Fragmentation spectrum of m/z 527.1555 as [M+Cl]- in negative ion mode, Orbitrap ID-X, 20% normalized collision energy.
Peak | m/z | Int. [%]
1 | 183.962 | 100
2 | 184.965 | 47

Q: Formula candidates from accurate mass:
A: C23H32N4O4S2 (-0.8 ppm), C12H30Cl2F4N10O2 (-1.1 ppm), C23H29F5N2O2S (-1.8 ppm), C21H37N2O5PS2 (-4.2 ppm); 165 CHNOPSFCl formulas within 5 ppm
Q: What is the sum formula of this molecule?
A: C23H32N4O4S2
Q: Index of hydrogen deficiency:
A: 10
Q: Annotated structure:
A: Cc1sc(-c2noc(C3CC3)n2)cc1S(=O)(=O)N1CCC(C(=O)NC2CCC(C)CC2)CC1
